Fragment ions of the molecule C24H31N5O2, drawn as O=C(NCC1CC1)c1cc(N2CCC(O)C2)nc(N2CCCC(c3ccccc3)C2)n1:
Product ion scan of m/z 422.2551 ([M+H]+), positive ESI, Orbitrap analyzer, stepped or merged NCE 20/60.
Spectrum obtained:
strong (>30%): 55.0541 70.0649 137.0709 187.1232 422.2557
medium (5-30%): 68.0128 68.0492 70.0285 96.0442 160.1122 218.1043 238.1345
